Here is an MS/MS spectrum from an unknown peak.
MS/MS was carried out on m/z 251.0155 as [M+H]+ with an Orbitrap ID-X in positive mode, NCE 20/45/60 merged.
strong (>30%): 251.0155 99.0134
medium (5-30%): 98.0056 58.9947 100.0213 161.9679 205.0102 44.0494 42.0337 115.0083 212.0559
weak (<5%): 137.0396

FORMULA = C7H10N2O4S2
SMILES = Cc1ncc(S(=O)(=O)N(C)CC(=O)O)s1
